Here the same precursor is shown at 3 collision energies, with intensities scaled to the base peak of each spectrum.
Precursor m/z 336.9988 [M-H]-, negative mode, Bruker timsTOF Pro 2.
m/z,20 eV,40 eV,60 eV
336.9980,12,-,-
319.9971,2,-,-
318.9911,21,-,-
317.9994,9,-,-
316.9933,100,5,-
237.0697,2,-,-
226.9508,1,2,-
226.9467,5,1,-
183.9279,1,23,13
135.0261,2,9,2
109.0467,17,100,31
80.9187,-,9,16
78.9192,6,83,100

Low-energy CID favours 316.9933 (C14H10BrN2O2-), whereas high-energy CID favours 78.9192 (Br-).
1. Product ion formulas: 316.9933 C14H10BrN2O2-; 183.9279 C5HBrN2O-; 109.0467 C7H6F-; 78.9192 Br-
2. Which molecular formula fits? C14H12BrFN2O2
3. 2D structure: Cn1cc(NC(=O)Cc2ccccc2F)cc(Br)c1=O
4. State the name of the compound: N-(5-bromo-1-methyl-6-oxo-1,6-dihydropyridin-3-yl)-2-(2-fluorophenyl)acetamide
